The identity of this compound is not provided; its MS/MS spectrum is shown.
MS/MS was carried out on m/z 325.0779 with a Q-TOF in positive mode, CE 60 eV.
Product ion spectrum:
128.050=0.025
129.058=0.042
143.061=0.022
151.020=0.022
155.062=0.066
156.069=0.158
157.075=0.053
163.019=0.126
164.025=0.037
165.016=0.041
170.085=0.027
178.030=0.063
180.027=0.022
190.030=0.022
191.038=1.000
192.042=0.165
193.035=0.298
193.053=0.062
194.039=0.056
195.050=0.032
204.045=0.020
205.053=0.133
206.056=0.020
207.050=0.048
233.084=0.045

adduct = [M+H]+
neutral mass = 324.0699
precursor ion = C15H18ClN2O2S+
fragments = 205.053 C11H10ClN2+, 191.038 C10H8ClN2+, 156.069 C10H8N2+
formula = C15H17ClN2O2S
rdbe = 8
groups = aniline nitrogen, benzene ring, pyridine, aryl chloride
smiles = c1cc2nccc(N(C)CC3CCS(=O)(=O)C3)c2cc1Cl
